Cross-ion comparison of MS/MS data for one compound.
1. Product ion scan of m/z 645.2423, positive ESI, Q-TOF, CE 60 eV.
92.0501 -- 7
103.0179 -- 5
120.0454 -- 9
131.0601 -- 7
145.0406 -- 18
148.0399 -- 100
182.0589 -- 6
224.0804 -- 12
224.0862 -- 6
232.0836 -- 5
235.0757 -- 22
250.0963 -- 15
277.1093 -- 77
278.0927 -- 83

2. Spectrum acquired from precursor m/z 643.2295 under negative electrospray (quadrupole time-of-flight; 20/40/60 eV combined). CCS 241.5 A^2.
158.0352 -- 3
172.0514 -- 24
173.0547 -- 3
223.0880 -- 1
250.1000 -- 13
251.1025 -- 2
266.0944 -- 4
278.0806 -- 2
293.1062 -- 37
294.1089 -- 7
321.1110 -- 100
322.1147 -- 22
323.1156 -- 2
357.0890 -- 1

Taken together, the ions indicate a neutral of 322.1175 from 645.2423 as [2M+H]+, 322.1184 from 643.2295 as [2M-H]-.
Formula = C16H14N6O2
Fragments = from the [2M-H]- precursor, 321.1110 C16H13N6O2-
Smiles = Cc1ccc(NC(=O)c2cccc(C(N)=O)c2)cc1-n1cnnn1
